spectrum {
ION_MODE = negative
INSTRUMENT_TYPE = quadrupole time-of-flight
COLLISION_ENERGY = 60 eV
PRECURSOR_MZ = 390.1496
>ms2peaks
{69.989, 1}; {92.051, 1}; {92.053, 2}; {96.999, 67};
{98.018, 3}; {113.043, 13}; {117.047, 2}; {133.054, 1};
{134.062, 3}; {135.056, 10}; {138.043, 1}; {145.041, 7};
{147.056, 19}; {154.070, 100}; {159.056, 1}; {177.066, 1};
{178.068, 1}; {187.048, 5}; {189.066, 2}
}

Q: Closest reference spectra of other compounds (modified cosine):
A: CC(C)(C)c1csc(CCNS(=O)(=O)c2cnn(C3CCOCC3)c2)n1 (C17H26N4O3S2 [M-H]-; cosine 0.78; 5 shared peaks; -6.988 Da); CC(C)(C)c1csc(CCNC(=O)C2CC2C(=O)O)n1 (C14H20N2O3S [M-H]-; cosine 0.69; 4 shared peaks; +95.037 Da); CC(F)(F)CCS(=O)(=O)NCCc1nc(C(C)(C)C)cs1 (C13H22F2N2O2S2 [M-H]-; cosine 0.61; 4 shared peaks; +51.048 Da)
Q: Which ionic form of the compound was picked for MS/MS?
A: [M+HCOO]-
Q: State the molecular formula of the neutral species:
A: C18H23N3O2S
Q: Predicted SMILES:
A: CC(=O)Nc1cccc(C(=O)NCCc2nc(C(C)(C)C)cs2)c1
